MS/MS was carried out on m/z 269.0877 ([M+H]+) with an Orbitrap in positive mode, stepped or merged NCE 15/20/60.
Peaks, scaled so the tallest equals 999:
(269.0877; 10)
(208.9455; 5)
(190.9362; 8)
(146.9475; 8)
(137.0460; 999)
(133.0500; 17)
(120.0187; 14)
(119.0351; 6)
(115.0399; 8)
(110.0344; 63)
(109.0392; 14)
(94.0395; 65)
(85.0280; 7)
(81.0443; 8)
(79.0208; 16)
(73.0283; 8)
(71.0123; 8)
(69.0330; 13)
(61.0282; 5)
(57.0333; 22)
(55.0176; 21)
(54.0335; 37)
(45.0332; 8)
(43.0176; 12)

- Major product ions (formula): 137.0460 C5H5N4O+
- Deduce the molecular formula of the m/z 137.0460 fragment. C5H5N4O+
- Neutral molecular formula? C10H12N4O5
- Ring/double-bond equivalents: 7
- What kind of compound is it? Nucleosides, nucleotides, and analogues / Pyrazolo3,4-dpyrimidine glycosides
- Output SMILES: OCC1OC(n2ncc3c(O)ncnc32)C(O)C1O
